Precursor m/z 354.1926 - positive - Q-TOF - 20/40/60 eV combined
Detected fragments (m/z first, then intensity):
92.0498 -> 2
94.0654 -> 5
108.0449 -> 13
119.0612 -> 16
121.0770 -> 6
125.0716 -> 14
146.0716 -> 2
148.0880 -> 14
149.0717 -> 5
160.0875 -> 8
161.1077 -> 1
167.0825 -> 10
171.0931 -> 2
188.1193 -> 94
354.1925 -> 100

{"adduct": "[M+H]+", "formula": "C19H23N5O2", "groups": "amide, pyridine, pyrrolidine, pyrimidine", "smiles": "CC(=O)NCc1cc(OC2CCN(c3ccnc(C4CC4)n3)C2)ccn1"}
